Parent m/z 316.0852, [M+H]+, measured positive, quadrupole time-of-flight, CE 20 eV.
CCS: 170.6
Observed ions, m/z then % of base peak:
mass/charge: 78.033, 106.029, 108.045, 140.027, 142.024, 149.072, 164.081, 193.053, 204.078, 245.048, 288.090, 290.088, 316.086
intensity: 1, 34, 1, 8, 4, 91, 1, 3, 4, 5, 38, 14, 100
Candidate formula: C16H14ClN3O2. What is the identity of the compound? 3-(2-chlorophenyl)-4-(pyridine-3-carbonyl)piperazin-2-one. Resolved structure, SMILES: O=C1NCCN(C(=O)c2cccnc2)C1c1ccccc1Cl.
